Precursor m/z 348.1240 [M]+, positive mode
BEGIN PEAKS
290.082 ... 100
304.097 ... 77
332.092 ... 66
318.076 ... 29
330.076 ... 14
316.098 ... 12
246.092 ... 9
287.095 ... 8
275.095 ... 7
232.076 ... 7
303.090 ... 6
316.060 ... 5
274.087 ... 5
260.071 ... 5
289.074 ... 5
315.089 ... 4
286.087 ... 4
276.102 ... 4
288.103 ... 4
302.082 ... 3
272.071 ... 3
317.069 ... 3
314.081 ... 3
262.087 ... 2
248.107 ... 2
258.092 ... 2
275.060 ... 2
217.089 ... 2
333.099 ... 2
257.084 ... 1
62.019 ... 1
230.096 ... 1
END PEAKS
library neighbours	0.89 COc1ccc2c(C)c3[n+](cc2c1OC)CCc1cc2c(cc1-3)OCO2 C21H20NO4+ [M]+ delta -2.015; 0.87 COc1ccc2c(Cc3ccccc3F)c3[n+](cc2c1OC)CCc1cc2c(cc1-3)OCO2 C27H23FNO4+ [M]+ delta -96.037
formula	C21H18NO4+
fragments	332.092 C20H14NO4+, 318.076 C19H12NO4+, 316.098 C20H14NO3+, 304.097 C19H14NO3+, 290.082 C18H12NO3+
neutral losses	CH4O (methanol) to 316.098
smiles	COc1ccc2c(c[n+](C)c3c4cc5c(cc4ccc23)OCO5)c1OC
name	chelerythrine
reported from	Sanguinaria canadensis, Eschscholzia californica, Chelidonium majus, Zanthoxylum nitidum and 39 more
instrument	Orbitrap ID-X
collision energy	NCE 60
